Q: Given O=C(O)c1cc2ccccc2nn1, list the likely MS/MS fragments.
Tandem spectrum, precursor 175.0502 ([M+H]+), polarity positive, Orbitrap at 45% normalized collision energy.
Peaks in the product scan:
  75.023   24
  91.054   46
  96.044   7
  101.038   40
  119.049   76
  129.034   34
  129.044   100 C8H5N2+
  175.050   7 C9H7N2O2+
